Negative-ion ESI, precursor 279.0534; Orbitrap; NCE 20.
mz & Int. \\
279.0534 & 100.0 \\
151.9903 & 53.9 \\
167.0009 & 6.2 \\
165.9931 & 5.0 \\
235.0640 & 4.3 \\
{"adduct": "[M-H]-", "neutral_mass": "280.0615", "candidate_formulas": "C9H11F3N4OS (+0.4 ppm), C13H13ClN2O3 (-2.8 ppm), C14H8N4O3 (+3.7 ppm), C8H10F2N4O5 (-4.5 ppm), C12H10F2N4S (+4.5 ppm); 21 CHNOPSFCl formulas within 5 ppm", "formula": "C13H13ClN2O3", "neutral_losses": "CO2 (carbon dioxide) to 235.0640", "rdbe": "8", "groups": "carboxylic acid; benzene ring; piperidine; aryl chloride", "smiles": "O=C(O)C1CCN(c2noc3ccc(Cl)cc23)CC1"}
